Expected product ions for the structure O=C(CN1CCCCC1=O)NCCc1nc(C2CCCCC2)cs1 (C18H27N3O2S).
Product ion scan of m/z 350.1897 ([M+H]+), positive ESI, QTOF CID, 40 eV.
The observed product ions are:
major, above 30% of base peak | 112.077 [C6H10NO+]	194.101 [C11H16NS+]	84.082 [C5H10N+]
moderate, 5-30% | 140.072 [C7H10NO2+]
minor, below 5% | 211.127 [C11H19N2S+]	182.101 [C10H16NS+]
CCS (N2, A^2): 182.3
